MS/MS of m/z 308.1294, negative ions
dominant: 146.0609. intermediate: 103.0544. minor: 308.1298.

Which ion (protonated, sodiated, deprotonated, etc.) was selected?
[M-H]-
Candidate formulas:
C10H21FN5O3P (+0.2 ppm), C19H19NO3 (+0.6 ppm), C11H20F5NO3 (+1.1 ppm), C12H25ClN3O2P (-2.0 ppm), C7H16F5N7O (+9.8 ppm); 33 CHNOPSFCl formulas within 10 ppm
Assigned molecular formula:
C19H19NO3
Note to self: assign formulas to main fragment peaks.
146.0609 C9H8NO-; 103.0544 C8H7-
Assigned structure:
CC(CNC(=O)C1Cc2ccccc21)(C(=O)O)c1ccccc1
Instrument:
Bruker timsTOF Pro 2
Energy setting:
20/40/60 eV combined
CCS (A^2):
174.1
